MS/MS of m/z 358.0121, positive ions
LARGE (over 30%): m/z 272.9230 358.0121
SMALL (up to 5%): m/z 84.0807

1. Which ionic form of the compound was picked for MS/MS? [M+H]+
2. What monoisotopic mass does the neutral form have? 357.0048
3. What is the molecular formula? C14H16INS
4. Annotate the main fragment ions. 272.9230 C9H6IS+, 84.0807 C5H10N+
5. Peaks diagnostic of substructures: 84.0807 = tetrahydropyridinium (piperidine type)
6. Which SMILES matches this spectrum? Ic1ccc2scc(CN3CCCCC3)c2c1
7. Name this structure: 1-[(5-iodo-1-benzothiophen-3-yl)methyl]piperidine
8. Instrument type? Orbitrap ID-X
9. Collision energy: 20% (normalized)
